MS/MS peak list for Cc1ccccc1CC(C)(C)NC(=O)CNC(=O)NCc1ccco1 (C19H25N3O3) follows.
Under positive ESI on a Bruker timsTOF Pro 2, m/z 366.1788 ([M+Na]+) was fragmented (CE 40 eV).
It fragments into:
Large [30-100%]: 366.180 [C19H25N3NaO3+] 176.056 [C7H9N2NaO2+] | Medium [5-30%]: 269.125 [C14H18N2NaO2+] 244.153 243.145 220.071 [C10H10N3O3+] 175.046 168.063 | Small [0-5%]: 305.167 222.075 220.065 190.112 190.106 175.074 130.036
Collision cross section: 177.5
